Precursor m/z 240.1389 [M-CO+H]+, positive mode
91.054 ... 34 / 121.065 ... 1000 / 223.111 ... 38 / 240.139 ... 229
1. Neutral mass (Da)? 267.1259
2. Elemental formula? C17H17NO2
3. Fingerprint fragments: 91.054 = benzyl/tropylium
4. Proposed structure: COc1cccc(CNC(=O)C2Cc3ccccc32)c1
5. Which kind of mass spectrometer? Bruker timsTOF Pro 2
6. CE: 20 eV
7. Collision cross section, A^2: 158.0
